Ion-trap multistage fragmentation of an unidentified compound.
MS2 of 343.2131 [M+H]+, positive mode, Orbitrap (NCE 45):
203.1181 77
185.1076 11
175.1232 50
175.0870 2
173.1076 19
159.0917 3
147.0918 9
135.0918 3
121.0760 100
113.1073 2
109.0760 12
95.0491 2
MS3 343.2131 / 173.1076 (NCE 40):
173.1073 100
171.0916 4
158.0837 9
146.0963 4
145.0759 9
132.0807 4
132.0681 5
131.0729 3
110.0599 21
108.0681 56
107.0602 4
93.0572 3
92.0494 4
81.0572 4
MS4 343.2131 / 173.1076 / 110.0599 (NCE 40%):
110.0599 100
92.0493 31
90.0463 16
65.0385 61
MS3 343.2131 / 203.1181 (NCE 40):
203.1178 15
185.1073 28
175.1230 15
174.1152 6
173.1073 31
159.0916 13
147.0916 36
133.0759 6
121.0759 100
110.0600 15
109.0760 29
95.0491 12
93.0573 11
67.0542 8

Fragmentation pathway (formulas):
C19H27N4O2+, minus C8H14N2O2 gives C11H13N2+
C19H27N4O2+, minus C7H12N2O gives C12H15N2O+
Formula: C19H26N4O2
Smiles: Cc1ccc(N2CCC(C(=O)N3CCN(C4CC4)C(=O)C3)CC2)nc1
